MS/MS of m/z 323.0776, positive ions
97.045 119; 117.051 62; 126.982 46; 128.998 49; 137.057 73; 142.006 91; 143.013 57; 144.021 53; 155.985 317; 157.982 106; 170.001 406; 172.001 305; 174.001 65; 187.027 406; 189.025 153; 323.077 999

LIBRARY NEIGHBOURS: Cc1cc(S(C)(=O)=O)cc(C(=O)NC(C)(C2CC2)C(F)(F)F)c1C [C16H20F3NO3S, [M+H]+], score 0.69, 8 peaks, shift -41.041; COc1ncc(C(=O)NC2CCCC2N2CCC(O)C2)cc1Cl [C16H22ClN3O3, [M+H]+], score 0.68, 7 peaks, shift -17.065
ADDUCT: [M+H]+
NEUTRAL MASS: 322.0696
FORMULA: C13H14ClF3N2O2
GROUPS: amide, methoxy, pyridine, trifluoromethyl, aryl chloride
SMILES: COc1ncc(C(=O)NC(C)(C2CC2)C(F)(F)F)cc1Cl
INSTRUMENT: Bruker timsTOF Pro 2
COLLISION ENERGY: 20/40/60 eV combined
CCS: 172.6
